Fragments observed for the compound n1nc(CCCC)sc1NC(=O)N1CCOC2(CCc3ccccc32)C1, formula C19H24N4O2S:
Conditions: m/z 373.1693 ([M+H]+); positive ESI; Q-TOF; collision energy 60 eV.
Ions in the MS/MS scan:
Peak m/z|Int.
69.009|10
84.081|13
85.970|6
91.055|6
100.981|11
115.055|4
116.054|7
117.070|15
127.055|16
128.062|41
129.070|64
141.000|26
141.049|9
145.089|4
158.075|8
184.054|100
